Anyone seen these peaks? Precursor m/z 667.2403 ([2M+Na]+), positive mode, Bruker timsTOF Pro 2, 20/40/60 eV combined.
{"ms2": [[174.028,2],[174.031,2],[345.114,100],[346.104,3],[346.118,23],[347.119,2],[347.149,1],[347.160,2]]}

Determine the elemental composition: C15H16F2N4O2. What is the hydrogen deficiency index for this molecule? 9. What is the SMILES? COc1cc(NC(=O)N(C)C(C)c2ccc(F)c(F)c2)ncn1. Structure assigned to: 1-[1-(3,4-difluorophenyl)ethyl]-3-(6-methoxypyrimidin-4-yl)-1-methylurea.
